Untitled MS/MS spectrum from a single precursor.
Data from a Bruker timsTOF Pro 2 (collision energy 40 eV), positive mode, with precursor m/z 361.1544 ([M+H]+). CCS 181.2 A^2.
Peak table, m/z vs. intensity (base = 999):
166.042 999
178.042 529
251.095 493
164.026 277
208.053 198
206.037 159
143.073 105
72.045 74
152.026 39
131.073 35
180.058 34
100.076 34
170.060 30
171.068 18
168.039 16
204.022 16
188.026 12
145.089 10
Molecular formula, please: C17H21ClN6O
Can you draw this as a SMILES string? CN(C)C(=O)CC1CN(Cc2nnnn2C2CC2)c2ccc(Cl)cc21
